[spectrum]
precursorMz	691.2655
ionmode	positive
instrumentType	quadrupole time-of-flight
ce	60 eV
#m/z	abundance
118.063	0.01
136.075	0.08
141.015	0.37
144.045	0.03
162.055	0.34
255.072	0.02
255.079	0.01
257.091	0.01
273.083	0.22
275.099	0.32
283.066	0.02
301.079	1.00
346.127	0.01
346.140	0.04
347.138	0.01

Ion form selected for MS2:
[2M+H]+
Which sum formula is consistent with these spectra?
C18H17F2N3O2
PRECURSOR_FORMULA:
C36H35F4N6O4+
Structural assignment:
CCNC(=O)N1CCc2ccc(NC(=O)c3cccc(F)c3F)cc21
